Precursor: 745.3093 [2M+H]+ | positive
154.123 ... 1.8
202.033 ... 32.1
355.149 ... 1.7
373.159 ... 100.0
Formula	C20H24N2O3S
Fragments	202.033 C11H8NOS+
Groups	amide; benzene ring; morpholine; thiazole
Name	2-methyl-4-[4-(2-methyl-1,3-thiazol-4-yl)benzoyl]-1,9-dioxa-4-azaspiro[5.5]undecane
Smiles	Cc1nc(-c2ccc(C(=O)N3CC(C)OC4(CCOCC4)C3)cc2)cs1
Instrument	Bruker timsTOF Pro 2
Collision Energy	20/40/60 eV combined
Ccs	279.1
